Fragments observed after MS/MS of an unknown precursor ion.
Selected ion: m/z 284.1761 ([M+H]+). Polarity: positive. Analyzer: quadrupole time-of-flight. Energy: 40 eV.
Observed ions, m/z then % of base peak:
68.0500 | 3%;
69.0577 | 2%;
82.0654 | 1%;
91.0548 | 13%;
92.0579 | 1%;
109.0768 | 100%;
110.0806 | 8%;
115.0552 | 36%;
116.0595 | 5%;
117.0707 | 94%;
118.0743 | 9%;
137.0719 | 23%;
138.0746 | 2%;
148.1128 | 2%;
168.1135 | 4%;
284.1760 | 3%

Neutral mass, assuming [M+H]+: 284.1761 - 1.0073 = 283.1688 Da.
Neutral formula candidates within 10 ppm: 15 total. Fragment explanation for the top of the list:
C17H21N3O +1.3 ppm, 92%
C14H22FN3O2 -2.8 ppm, 85%
C10H18FN9 +6.7 ppm, 84%
Looks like C17H21N3O is the answer: fragments fit, +1.3 ppm, RDBE 9.
Annotated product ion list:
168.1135 C8H14N3O+, loss of C9H8
137.0719 C7H9N2O+, loss of C10H13N
117.0707 C9H9+, loss of C8H13N3O
115.0552 C9H7+, loss of C8H15N3O
109.0768 C6H9N2+, loss of C11H13NO
91.0548 C7H7+, loss of C10H15N3O; benzyl/tropylium
Annotated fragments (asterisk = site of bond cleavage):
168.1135 *N(C)C(=O)Cc1c(C)n[nH]c1C
137.0719 *C(=O)Cc1c(C)n[nH]c1C
117.0707 *C1Cc2ccccc2C1
115.0552 *C1Cc2ccccc2C1
Formula C17H21N3O - structure Cc1n[nH]c(C)c1CC(=O)N(C)C1Cc2ccccc2C1.
